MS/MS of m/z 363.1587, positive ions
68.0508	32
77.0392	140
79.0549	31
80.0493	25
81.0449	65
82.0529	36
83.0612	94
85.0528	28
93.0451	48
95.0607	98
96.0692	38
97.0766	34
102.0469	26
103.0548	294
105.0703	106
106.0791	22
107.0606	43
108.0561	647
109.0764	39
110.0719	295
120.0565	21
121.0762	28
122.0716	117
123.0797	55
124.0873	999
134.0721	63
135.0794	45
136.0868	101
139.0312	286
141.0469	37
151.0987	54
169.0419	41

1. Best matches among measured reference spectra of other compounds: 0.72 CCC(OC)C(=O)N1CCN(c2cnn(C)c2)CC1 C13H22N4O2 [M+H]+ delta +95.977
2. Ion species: [M+H]+
3. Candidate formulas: C18H23ClN4O2 (+1.3 ppm), C16H28ClN2O3P (-3.3 ppm), C14H19ClN10 (+8.7 ppm), C9H24F2N8OS2 (+8.7 ppm); 87 CHNOPSFCl formulas within 10 ppm
4. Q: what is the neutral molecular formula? C18H23ClN4O2
5. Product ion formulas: 139.0312 C8H8Cl+, 124.0873 C6H10N3+, 122.0716 C6H8N3+, 110.0719 C5H8N3+, 108.0561 C5H6N3+, 105.0703 C8H9+, 103.0548 C8H7+, 77.0392 C6H5+
6. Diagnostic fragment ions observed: 77.0392 = phenyl
7. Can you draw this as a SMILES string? Cc1cc(OCC(=O)N2CCN(c3cnn(C)c3)CC2)cc(C)c1Cl
8. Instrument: Bruker timsTOF Pro 2
9. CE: 60 eV
10. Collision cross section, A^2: 178.0
